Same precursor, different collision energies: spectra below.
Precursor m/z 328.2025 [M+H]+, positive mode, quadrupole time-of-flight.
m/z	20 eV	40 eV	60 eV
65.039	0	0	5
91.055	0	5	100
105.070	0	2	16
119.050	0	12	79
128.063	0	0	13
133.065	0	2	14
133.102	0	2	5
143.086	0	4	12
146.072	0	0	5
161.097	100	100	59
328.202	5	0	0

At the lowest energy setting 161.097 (C11H13O+) is the base peak; at the highest, 91.055 (C7H7+) is.
Fragments: 161.097 C11H13O+; 143.086 C11H11+; 133.065 C9H9O+; 128.063 C10H8+; 119.050 C8H7O+; 105.070 C8H9+; 91.055 C7H7+
Formula: C19H25N3O2
Smiles: Cn1ccnc1C1OCCC1NCc1ccc2c(c1)CC(C)(C)O2
Name: (2S,3S)-N-[(2,2-dimethyl-2,3-dihydro-1-benzofuran-5-yl)methyl]-2-(1-methyl-1H-imidazol-2-yl)oxolan-3-amine
